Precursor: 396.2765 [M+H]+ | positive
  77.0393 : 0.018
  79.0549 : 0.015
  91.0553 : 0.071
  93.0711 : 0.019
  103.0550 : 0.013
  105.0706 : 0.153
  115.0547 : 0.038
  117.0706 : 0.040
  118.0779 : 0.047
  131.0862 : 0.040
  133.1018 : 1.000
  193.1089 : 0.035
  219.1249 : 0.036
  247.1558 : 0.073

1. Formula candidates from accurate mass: C23H33N5O (+1.8 ppm), C19H38FNO6 (+2.3 ppm), C17H35F2N5O3 (-4.0 ppm); 24 CHNOPSFCl formulas within 10 ppm
2. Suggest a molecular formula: C23H33N5O
3. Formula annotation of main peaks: 247.1558 C13H19N4O+; 133.1018 C10H13+; 105.0706 C8H9+
4. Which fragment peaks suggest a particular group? 91.0553 = benzyl/tropylium
5. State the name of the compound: 1-[6-(morpholin-4-yl)pyrimidin-4-yl]-N-[(2,4,6-trimethylphenyl)methyl]piperidin-3-amine
6. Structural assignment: Cc1cc(C)c(CNC2CCCN(c3cc(N4CCOCC4)ncn3)C2)c(C)c1
7. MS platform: Bruker timsTOF Pro 2
8. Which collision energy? 60 eV
9. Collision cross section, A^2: 201.4
